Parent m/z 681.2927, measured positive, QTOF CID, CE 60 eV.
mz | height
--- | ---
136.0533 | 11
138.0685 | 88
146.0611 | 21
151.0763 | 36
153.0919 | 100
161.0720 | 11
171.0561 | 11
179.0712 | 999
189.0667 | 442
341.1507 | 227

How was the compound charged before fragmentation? [2M+H]+
Formula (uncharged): C19H20N2O4
Connectivity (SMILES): COc1cc(C)c(C(=O)Nc2ccc3c(c2)C(=O)NCC3)cc1OC
Structure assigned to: 4,5-dimethoxy-2-methyl-N-(1-oxo-1,2,3,4-tetrahydroisoquinolin-7-yl)benzamide
